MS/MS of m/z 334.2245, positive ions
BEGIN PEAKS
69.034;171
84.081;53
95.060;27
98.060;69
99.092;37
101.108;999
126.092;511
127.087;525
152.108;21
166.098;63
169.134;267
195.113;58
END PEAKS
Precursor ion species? [M+H]+. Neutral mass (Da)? 333.2165. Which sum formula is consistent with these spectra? C17H27N5O2. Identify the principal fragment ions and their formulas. 195.113 C10H15N2O2+; 169.134 C9H17N2O+; 166.098 C8H12N3O+; 127.087 C6H11N2O+; 126.092 C7H12NO+; 101.108 C5H13N2+; 98.060 C5H8NO+; 69.034 C4H5O+. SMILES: Cn1cc(CCCNC(=O)N2CCCN(C(=O)C3CC3)CC2)cn1. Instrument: Bruker timsTOF Pro 2. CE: 40 eV. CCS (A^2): 171.8.
